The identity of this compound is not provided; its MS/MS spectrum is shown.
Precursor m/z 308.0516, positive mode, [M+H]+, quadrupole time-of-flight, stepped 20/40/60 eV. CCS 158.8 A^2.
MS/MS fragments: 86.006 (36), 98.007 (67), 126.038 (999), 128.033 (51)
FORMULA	C13H13N3O2S2
SMILES	CC(C)(NS(=O)(=O)c1ccccc1C#N)c1nccs1
NAME	2-cyano-N-[2-(1,3-thiazol-2-yl)propan-2-yl]benzene-1-sulfonamide
